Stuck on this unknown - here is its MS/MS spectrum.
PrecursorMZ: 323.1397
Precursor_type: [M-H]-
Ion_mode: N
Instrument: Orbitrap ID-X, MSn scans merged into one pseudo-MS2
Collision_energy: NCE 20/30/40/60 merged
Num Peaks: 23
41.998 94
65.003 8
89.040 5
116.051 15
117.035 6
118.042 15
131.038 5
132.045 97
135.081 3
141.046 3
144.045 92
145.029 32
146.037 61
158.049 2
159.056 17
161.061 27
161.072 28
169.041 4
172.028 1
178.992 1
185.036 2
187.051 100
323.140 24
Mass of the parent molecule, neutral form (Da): 324.1474. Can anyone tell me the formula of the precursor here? C19H19N2O3-. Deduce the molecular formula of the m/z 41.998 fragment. CNO-. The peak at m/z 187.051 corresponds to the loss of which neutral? C9H12O. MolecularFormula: C19H20N2O3. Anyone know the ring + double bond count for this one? 11. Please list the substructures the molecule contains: amide, lactam, methoxy, benzene ring. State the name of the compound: 2-(3-methoxy-4-methylphenyl)-N-(1-oxo-1,2,3,4-tetrahydroisoquinolin-5-yl)acetamide. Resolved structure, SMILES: c1(NC(=O)Cc2ccc(C)c(OC)c2)cccc2c1CCNC2=O.
